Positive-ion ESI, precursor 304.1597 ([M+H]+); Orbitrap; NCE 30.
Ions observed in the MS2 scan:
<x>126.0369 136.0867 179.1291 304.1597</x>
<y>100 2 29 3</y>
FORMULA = C15H21N5S
SMILES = c1(C)nc(C)c(CN2CCN(c3ncncc3C)CC2)s1
